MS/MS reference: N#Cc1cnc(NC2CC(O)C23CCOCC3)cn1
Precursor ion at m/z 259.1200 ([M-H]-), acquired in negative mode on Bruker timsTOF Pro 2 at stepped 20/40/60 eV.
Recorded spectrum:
MAJOR, 30-100% at m/z 118.0413 [C6H4N3-],119.0380 [C5H3N4-],145.0521 [C7H5N4-],259.1205 [C13H15N4O2-].
MODERATE, 5-30% at m/z 92.0258 [C4H2N3-],215.0941 [C11H11N4O-],241.1096 [C13H13N4O-].
MINOR, 0-5% at m/z 185.0835 [C10H9N4-].
